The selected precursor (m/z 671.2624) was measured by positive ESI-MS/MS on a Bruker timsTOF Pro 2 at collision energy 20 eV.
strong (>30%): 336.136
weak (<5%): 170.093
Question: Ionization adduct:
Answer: [2M+H]+
Question: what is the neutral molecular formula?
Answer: C16H18FN3O4
Question: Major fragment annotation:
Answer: 336.136 C16H19FN3O4+
Question: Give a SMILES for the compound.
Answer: COc1ccc(F)cc1CC(=O)NC1COCC1Oc1cn[nH]c1
